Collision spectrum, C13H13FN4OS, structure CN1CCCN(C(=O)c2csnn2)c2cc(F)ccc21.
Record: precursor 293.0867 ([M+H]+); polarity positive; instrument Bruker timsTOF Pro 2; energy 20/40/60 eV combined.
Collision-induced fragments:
84.975 23
137.052 35 C7H6FN2+
151.067 77 C8H8FN2+
175.067 42 C10H8FN2+
176.071 27
179.098 26 C10H12FN2+
180.106 24 C10H13FN2+
203.099 20
232.101 100
237.049 25
265.081 30
293.087 55 C13H14FN4OS+
